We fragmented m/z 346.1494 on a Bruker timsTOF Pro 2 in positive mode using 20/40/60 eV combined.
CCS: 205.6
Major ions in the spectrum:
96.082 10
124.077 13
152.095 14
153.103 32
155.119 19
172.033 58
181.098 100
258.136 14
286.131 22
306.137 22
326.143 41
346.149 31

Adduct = [M+H]+
Formula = C14H18F3N5O2
Smiles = CN1CC2C(CCCN2C(=O)Nc2cn(C)nc2C(F)(F)F)C1=O
